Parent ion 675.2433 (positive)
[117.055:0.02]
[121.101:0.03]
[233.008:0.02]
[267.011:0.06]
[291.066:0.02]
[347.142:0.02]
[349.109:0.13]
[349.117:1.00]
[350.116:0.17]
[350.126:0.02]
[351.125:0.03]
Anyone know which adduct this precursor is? [2M+Na]+. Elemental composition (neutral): C18H18N2O4. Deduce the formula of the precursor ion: C36H36N4NaO8+. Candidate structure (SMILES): O=C(NCc1ccc2c(c1)OCO2)NCC1Cc2ccccc2O1. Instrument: Bruker timsTOF Pro 2. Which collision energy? 60 eV. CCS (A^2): 244.2.
